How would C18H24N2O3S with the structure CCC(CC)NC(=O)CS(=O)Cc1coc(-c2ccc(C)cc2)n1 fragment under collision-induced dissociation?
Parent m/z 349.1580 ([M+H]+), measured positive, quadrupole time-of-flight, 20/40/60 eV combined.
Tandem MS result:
91.055 [14]
115.055 [29]
117.071 [100]
118.069 [18]
119.052 [9]
144.082 [27]
160.080 [6]
172.076 [76]
190.087 [6]
331.148 [15]
349.159 [2]
